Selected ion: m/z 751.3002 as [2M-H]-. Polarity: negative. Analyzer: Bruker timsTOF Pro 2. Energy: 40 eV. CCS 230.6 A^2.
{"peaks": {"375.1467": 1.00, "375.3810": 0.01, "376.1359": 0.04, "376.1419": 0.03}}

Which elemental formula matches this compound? C21H20N4O3
What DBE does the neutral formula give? 14
